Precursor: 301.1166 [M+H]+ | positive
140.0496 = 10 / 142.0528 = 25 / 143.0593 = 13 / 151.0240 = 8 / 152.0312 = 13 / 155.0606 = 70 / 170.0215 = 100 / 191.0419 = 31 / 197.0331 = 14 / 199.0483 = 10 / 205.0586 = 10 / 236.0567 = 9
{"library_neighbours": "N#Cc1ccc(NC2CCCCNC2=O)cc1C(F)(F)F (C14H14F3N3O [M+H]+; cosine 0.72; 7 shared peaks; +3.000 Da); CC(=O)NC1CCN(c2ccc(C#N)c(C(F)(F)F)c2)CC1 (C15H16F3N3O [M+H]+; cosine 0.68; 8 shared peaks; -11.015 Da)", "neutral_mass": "300.1086", "formula": "C14H15F3N2O2", "smiles": "FC(F)(F)c1cc(N2CC(OC)CC2CO)ccc1C#N", "name": "4-[(2S,4S)-2-(hydroxymethyl)-4-methoxypyrrolidin-1-yl]-2-(trifluoromethyl)benzonitrile", "instrument": "Bruker timsTOF Pro 2", "collision_energy": "60 eV", "ccs": "168.7"}
